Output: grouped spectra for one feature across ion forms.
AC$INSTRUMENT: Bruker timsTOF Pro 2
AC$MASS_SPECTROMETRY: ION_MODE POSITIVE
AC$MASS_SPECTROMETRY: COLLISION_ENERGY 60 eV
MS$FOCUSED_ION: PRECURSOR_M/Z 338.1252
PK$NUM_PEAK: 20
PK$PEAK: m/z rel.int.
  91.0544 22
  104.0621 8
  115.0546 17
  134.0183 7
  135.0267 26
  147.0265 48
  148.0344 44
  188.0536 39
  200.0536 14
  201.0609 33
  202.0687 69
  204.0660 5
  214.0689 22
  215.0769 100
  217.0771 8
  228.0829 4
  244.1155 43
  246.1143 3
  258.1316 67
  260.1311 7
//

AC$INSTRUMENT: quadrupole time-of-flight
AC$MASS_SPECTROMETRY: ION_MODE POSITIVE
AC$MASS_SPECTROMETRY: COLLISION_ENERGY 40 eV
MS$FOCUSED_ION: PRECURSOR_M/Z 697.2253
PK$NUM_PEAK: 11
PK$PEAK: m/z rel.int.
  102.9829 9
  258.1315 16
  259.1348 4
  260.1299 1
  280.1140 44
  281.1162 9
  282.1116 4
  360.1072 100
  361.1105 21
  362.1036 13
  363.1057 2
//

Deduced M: 337.1179 from 338.1252 as [M+H]+, 337.1180 from 697.2253 as [2M+Na]+.
1. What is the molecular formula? C17H23NO2S2
2. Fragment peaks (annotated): from the [M+H]+ precursor, 258.1316 C16H20NS+, 244.1155 C15H18NS+, 215.0769 C13H13NS+, 202.0687 C12H12NS+, 201.0609 C12H11NS+
3. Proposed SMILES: CC(C)Cc1ccc(-c2csc(C(C)(C)S(C)(=O)=O)n2)cc1
4. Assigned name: 2-(2-methanesulfonylpropan-2-yl)-4-[4-(2-methylpropyl)phenyl]-1,3-thiazole
